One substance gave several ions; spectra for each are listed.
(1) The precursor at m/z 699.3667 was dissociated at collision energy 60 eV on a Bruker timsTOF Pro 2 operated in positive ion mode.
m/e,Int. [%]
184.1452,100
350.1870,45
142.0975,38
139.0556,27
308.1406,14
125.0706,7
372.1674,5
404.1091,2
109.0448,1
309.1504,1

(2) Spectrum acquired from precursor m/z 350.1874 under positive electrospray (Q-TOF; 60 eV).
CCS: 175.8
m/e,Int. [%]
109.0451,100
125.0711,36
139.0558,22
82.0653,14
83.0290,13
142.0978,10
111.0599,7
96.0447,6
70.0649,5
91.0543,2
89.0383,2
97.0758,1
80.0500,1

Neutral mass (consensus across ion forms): 349.1797 from 699.3667 as [2M+H]+, 349.1801 from 350.1874 as [M+H]+
{"formula": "C18H24FN3O3", "fragments": "from the [M+H]+ precursor, 139.0558 C8H8FO+, 125.0711 C6H9N2O+, 109.0451 C7H6F+, 83.0290 C5H4F+, 82.0653 C5H8N+", "smiles": "COc1ccc(F)cc1CC(=O)N1CCC2C(C1)NC(=O)N2C(C)C"}
